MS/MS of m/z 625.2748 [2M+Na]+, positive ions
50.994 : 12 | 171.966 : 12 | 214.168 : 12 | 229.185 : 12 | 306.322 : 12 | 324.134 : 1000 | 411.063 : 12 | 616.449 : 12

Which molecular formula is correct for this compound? C16H19N3O3
Functional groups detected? carboxylic acid, amide, benzene ring, piperidine, pyrazole
Connectivity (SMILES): CC1C(C(=O)O)CCCN1C(=O)Cn1ncc2ccccc21
Instrument: Bruker timsTOF Pro 2
Energy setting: 40 eV
CCS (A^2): 237.9
